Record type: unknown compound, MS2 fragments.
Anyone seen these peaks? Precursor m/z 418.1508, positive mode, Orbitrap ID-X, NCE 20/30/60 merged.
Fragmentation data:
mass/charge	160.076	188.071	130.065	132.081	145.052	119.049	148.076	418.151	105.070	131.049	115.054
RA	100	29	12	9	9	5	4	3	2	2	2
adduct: [M+H]+
fragments: 160.076 C10H10NO+, 148.076 C9H10NO+, 145.052 C9H7NO+, 132.081 C9H10N+, 130.065 C9H8N+, 119.049 C8H7O+
formula: C22H19N5O4
rdbe: 16
groups: lactam; imide; urea; benzene ring
smiles: CC1(c2cccc(-c3noc(CN4CCc5ccccc5C4=O)n3)c2)NC(=O)NC1=O
